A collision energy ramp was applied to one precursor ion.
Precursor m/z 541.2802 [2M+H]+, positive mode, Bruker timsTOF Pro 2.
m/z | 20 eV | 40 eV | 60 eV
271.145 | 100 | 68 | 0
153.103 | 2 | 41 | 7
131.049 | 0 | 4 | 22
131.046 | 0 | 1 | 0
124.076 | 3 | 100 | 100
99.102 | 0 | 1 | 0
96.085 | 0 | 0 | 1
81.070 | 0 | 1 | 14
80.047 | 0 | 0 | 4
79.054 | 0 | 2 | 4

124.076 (C7H10NO+) becomes the base peak at high energy, while 271.145 (C16H19N2O2+) holds that role at low energy.
Question: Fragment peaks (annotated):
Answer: 271.145 C16H19N2O2+; 153.103 C8H13N2O+; 131.049 C9H7O+; 124.076 C7H10NO+; 81.070 C6H9+
Question: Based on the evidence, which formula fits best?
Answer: C16H18N2O2
Question: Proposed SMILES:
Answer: O=C(NCc1coc2ccccc12)N1CC2CCC1C2
Question: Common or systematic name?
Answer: N-[(1-benzofuran-3-yl)methyl]-2-azabicyclo[2.2.1]heptane-2-carboxamide
